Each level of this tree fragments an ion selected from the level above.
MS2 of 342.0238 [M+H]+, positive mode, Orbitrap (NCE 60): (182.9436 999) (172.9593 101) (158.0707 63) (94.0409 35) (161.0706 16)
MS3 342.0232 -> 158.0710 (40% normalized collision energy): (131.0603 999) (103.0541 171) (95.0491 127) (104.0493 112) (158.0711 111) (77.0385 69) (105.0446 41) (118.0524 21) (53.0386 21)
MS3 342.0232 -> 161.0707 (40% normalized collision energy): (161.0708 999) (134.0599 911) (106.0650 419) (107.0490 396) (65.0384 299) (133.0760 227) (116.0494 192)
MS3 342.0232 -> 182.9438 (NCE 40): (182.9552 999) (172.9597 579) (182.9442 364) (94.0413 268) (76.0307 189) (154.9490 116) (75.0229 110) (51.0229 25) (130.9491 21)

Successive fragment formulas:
C16H13BrN3O+ -(C7H5BrO)-> C9H8N3+
C16H13BrN3O+ -(C9H9N3)-> C7H4BrO+
FORMULA	C16H12BrN3O
SMILES	O=C(Nc1ccc(-c2ccn[nH]2)cc1)c1ccc(Br)cc1
